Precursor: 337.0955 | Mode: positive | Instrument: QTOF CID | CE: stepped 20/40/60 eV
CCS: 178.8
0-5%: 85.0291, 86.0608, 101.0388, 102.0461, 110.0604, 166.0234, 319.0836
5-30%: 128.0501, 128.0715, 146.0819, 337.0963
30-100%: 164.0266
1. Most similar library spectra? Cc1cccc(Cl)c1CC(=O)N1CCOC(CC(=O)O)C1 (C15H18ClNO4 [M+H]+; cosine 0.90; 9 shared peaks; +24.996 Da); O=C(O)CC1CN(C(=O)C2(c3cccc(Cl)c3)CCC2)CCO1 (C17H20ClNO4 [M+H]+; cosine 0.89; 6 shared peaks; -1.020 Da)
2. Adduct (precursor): [M+H]+
3. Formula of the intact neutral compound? C16H17ClN2O4
4. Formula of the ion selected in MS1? C16H18ClN2O4+
5. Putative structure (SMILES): O=C(Cc1c[nH]c2cc(Cl)ccc12)N1CCOC(CC(=O)O)C1
6. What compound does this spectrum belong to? 2-{4-[2-(6-chloro-1H-indol-3-yl)acetyl]morpholin-2-yl}acetic acid
